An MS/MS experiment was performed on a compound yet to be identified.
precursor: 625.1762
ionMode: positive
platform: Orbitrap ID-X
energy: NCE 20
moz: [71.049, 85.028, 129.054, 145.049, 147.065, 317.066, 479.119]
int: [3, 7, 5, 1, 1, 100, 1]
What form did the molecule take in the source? [M+H]+. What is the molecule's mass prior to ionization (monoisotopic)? 624.1690. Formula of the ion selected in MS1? C28H33O16+. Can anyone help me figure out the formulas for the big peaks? 317.066 C16H13O7+, 129.054 C6H9O3+, 85.028 C4H5O2+. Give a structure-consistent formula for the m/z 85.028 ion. C4H5O2+. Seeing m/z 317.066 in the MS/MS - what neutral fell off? C12H20O9. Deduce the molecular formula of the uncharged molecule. C28H32O16. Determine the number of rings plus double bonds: 13. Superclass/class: Phenylpropanoids and polyketides > Flavonoids > Flavonoid glycosides. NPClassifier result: Shikimates and Phenylpropanoids / Flavonoids. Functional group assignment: phenol, alcohol, methoxy, glycoside, benzene ring. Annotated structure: COc1cc(-c2oc3cc(O)cc(O)c3c(=O)c2OC2OC(COC3OC(C)C(O)C(O)C3O)C(O)C(O)C2O)ccc1O. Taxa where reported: Calendula officinalis, Ginkgo biloba and others.
